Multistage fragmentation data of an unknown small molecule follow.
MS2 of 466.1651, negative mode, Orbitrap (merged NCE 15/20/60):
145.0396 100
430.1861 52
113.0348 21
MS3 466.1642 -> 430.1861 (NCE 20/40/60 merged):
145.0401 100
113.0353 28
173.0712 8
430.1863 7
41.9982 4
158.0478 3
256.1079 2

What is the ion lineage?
C24H25ClN5O3- -(ClH)-> C24H24N5O3-
Adduct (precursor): [M+Cl]-. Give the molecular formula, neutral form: C24H25N5O3. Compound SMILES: CC(NC(=O)C(C)n1cnc2ccccc2c1=O)C(=O)NCCc1c[nH]c2ccccc12.
